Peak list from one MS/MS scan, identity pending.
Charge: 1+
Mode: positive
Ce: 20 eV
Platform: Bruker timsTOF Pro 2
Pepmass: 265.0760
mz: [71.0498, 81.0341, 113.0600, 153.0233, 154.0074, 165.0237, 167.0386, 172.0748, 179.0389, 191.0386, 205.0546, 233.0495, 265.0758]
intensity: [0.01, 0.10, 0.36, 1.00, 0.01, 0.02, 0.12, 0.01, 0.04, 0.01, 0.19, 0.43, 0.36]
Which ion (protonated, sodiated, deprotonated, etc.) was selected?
[M+H]+
Give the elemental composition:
C11H12N4O2S
Structure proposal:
S(c1nc2ncncc2[nH]1)C(C(=O)OC)C1CC1
